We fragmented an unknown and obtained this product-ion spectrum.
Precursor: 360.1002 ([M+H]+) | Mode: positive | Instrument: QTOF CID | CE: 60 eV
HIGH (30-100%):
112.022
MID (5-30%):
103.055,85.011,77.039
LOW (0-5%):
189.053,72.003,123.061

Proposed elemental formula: C15H16F3N3O2S. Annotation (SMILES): Cc1cnc(CNC(=O)NC(C)c2ccc(OC(F)(F)F)cc2)s1.
